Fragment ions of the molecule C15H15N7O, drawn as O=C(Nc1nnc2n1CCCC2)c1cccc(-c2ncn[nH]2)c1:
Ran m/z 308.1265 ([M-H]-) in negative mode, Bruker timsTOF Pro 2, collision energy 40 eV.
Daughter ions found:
  Ion at 135.0313, int. 0.31 [C5H3N4O-]
  Ion at 143.0491, int. 0.45
  Ion at 144.0566, int. 1.00 [C8H6N3-]
  Ion at 163.0629, int. 0.40 [C7H7N4O-]
  Ion at 212.0577, int. 0.84
  Ion at 265.1204, int. 0.27
  Ion at 266.1075, int. 0.27
  Ion at 308.1265, int. 0.74 [C15H14N7O-]
